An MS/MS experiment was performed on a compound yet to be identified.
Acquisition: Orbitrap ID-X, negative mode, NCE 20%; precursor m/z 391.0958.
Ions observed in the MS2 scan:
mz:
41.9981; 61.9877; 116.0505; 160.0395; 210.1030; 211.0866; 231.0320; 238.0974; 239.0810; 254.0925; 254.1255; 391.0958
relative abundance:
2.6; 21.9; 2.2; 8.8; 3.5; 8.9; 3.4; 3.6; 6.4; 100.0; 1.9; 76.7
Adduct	[M-H]-
Formula	C21H17ClN4O2
Smiles	O=C(c1cccc2[nH]ccc12)N1CCCC1c1nc(-c2cccc(Cl)c2)no1
Name	4-{2-[3-(3-CHLOROPHENYL)-1,2,4-OXADIAZOL-5-YL]PYRROLIDINE-1-CARBONYL}-1H-INDOLE
